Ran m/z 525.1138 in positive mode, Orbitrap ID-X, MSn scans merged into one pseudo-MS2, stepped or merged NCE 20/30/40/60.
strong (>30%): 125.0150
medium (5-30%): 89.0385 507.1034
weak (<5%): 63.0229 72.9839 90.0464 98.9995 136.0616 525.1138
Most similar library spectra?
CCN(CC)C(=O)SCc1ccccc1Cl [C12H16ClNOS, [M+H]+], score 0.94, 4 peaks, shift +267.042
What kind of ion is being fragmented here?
[M+H]+
Molecular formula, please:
C23H20ClF3N4O5
Identify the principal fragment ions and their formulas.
507.1034 C23H19ClF3N4O4+, 125.0150 C7H6Cl+, 89.0385 C7H5+
Name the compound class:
Imidazopyrimidines / Purines and purine derivatives
Which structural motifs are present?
alcohol; benzene ring; imidazole; pyrimidine; trifluoromethyl; aryl chloride
Canonical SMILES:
Cn1c(=O)n(CCCO)c(=O)c2c1nc(Oc1cccc(OC(F)(F)F)c1)n2Cc1ccc(Cl)cc1
